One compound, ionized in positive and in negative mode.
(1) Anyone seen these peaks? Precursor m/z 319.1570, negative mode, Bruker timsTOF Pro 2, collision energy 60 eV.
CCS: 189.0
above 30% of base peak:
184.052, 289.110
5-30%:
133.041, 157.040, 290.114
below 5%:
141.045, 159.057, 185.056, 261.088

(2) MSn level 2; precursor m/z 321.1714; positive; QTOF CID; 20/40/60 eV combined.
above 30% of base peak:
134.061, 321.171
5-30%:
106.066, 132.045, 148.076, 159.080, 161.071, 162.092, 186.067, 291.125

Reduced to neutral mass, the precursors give 320.1643 from 319.1570 as [M-H]-, 320.1641 from 321.1714 as [M+H]+.
Elemental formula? C19H20N4O. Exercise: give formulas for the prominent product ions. from the [M-H]- precursor, 289.110 C17H13N4O-; 184.052 C10H6N3O-; 141.045 C9H5N2-. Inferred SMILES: CCN(C)c1ccc(C(=O)Nc2cccc(-n3ccnc3)c2)cc1. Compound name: 4-[ethyl(methyl)amino]-N-[3-(1H-imidazol-1-yl)phenyl]benzamide.
